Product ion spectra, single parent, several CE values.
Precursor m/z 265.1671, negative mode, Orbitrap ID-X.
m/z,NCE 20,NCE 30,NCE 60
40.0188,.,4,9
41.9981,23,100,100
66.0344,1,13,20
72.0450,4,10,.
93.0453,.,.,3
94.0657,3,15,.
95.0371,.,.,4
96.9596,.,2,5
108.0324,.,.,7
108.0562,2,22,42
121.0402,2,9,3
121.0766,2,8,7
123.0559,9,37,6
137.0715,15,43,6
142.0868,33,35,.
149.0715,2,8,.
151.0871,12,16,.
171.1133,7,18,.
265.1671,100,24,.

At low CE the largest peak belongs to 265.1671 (C13H21N4O2-); by high CE, 41.9981 (CNO-) is largest.
1. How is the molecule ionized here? [M-H]-
2. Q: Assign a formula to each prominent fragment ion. 142.0868 C7H12NO2-, 108.0562 C5H6N3-, 94.0657 C6H8N-, 72.0450 C3H6NO-, 66.0344 C4H4N-, 41.9981 CNO-
3. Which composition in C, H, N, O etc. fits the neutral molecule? C13H22N4O2
4. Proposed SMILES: CC(C)CC(O)CNC(=O)Cn1cc(C2CC2)nn1
